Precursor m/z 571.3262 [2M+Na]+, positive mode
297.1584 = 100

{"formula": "C16H22N2O2", "rdbe": "7", "instrument": "Bruker timsTOF Pro 2", "collision_energy": "20 eV", "ccs": "240.7"}
